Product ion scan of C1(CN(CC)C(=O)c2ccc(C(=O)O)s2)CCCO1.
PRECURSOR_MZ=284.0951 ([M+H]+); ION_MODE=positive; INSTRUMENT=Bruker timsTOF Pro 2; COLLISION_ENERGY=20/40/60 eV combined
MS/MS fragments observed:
strong (>30%): 110.9908 [C5H3OS+] 154.9806 [C6H3O3S+] 284.0958 [C13H18NO4S+]
medium (5-30%): 82.9956 [C4H3S+] 112.1127 [C7H14N+] 200.0384 [C8H10NO3S+]
